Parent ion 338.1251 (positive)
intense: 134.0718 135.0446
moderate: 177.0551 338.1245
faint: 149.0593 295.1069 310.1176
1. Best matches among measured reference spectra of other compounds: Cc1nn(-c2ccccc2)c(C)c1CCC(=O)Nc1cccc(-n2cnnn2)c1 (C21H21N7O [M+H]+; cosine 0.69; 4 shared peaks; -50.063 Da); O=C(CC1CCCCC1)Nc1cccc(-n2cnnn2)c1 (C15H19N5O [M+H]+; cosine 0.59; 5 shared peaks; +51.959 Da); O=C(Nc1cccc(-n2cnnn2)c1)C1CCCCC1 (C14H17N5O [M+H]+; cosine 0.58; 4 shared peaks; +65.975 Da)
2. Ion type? [M+H]+
3. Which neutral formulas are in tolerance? C17H15N5O3 (+1.0 ppm), C14H16FN5O4 (-2.4 ppm), C8H21ClFN5O6 (+4.1 ppm); 60 CHNOPSFCl formulas within 10 ppm
4. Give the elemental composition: C17H15N5O3
5. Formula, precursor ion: C17H16N5O3+
6. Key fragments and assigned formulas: 177.0551 C10H9O3+; 149.0593 C9H9O2+; 135.0446 C8H7O2+
7. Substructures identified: amide, benzene ring
8. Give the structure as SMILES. O=C(CCc1ccc2c(c1)OCO2)Nc1cccc(-n2cnnn2)c1
9. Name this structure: 3-(1,3-dioxaindan-5-yl)-N-[3-(1H-1,2,3,4-tetrazol-1-yl)phenyl]propanamide
10. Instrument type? Bruker timsTOF Pro 2
11. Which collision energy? 20 eV
12. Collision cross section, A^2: 182.8
